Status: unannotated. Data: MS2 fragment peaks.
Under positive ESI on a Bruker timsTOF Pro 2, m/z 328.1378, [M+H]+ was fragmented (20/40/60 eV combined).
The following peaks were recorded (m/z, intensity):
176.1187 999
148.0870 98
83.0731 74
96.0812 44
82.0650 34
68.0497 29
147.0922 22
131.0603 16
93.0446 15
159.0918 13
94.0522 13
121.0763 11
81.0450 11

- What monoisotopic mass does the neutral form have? 327.1307
- The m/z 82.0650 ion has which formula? C5H8N+
- Which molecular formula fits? C14H16F3N5O
- Ring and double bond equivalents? 8
- Identify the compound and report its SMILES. C1CCCC(c2nnc(CC(F)(F)F)o2)N1Cc1ncccn1
- What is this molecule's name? 2-({2-[5-(2,2,2-trifluoroethyl)-1,3,4-oxadiazol-2-yl]piperidin-1-yl}methyl)pyrimidine
